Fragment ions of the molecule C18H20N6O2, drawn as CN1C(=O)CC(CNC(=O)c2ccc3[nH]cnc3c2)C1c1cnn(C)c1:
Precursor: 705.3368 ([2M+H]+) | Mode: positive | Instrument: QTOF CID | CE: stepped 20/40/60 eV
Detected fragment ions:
Mz=110.060 rel=19, Mz=133.078 rel=2, Mz=145.040 rel=12, Mz=149.071 rel=2, Mz=161.072 rel=3, Mz=174.068 rel=34, Mz=180.114 rel=13, Mz=192.114 rel=99, Mz=353.172 rel=100
